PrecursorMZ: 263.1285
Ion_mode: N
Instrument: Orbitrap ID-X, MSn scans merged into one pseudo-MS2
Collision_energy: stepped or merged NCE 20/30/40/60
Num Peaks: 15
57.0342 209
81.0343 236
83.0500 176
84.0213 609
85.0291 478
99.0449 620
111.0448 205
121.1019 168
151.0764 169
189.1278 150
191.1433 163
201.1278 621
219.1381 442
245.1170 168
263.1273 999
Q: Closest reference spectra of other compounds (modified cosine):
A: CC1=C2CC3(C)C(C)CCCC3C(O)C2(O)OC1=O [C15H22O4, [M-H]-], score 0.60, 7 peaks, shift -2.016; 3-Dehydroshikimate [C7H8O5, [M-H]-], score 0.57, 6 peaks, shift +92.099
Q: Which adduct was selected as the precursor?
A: [M-H]-
Q: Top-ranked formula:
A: C15H20O4
Q: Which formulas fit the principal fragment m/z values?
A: 245.1170 C15H17O3-; 219.1381 C14H19O2-; 201.1278 C14H17O-; 191.1433 C13H19O-; 189.1278 C13H17O-; 57.0342 C3H5O-
Q: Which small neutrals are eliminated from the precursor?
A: H2O (water) to 245.1170; CO2 (carbon dioxide) to 219.1381
Q: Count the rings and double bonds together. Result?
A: 6
Q: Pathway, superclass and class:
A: Terpenoids; Sesquiterpenoids; Germacrane sesquiterpenoids
Q: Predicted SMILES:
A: C=C1C(=O)OC2C=C(C)CCC=C(CO)CC(O)C12
Q: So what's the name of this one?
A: (6Z,10E)-4-hydroxy-6-(hydroxymethyl)-10-methyl-3-methylidene-3a,4,5,8,9,11a-hexahydrocyclodeca[b]furan-2-one
Q: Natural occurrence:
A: Viguiera linearis, Viguiera hypargyrea, Podanthus mitiqui, Inula salsoloides, among others
